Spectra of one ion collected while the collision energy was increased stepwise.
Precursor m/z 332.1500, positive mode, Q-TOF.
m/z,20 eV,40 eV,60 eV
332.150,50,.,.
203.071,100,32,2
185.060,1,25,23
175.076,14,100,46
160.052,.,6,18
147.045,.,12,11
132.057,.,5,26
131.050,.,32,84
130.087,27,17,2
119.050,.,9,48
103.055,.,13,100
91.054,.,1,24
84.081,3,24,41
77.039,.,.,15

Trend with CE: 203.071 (C12H11O3+) dominant early, 103.055 (C8H7+) dominant late.
1. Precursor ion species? [M+H]+
2. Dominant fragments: 203.071 C12H11O3+, 185.060 C12H9O2+, 175.076 C11H11O2+, 160.052 C10H8O2+, 147.045 C9H7O2+, 131.050 C9H7O+, 130.087 C6H12NO2+, 119.050 C8H7O+
3. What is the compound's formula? C18H21NO5
4. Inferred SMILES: O=C(O)C1CCCCN1C(=O)C1CC1c1ccc2c(c1)OCCO2
